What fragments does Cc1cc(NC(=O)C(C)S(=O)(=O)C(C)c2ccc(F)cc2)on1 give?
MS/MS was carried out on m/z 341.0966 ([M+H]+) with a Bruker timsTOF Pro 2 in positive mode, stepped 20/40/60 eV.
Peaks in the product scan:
n, Product m/z, Relative intensity, annotation
1, 77.0390, 0.08, C6H5+
2, 83.0609, 0.05, C4H7N2+
3, 84.0446, 0.37, C4H6NO+
4, 98.0482, 0.05, C4H6N2O+
5, 99.0559, 0.09, C4H7N2O+
6, 103.0550, 0.33, 
7, 123.0613, 0.68, C8H8F+
8, 155.0824, 1.00, 
Ion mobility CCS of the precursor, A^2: 169.5
